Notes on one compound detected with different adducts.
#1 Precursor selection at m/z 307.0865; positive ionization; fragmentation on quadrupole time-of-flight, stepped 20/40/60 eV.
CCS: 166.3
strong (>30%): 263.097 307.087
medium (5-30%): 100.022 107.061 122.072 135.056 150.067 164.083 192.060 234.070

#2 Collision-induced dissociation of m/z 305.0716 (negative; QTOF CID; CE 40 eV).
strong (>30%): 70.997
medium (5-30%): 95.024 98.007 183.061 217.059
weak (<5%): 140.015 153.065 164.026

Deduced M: 306.0792 from 307.0865 as [M+H]+, 306.0789 from 305.0716 as [M-H]-.
1. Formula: C13H14N4O3S
2. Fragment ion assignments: from the [M-H]- precursor, 183.061 C8H11N2OS-, 98.007 C4H4NS-, 95.024 C4H3N2O-
3. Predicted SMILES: Cc1csc(C2CN(c3cc(C(=O)O)ncn3)CCO2)n1
